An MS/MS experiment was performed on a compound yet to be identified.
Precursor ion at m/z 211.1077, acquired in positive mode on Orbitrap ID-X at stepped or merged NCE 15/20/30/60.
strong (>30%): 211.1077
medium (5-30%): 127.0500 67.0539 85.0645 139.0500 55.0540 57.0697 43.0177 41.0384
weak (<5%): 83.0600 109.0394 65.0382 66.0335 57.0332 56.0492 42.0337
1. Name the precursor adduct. [M+H]+
2. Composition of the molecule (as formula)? C10H14N2O3
3. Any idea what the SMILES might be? Cc1nn(C2CCOCC2)cc1C(=O)O
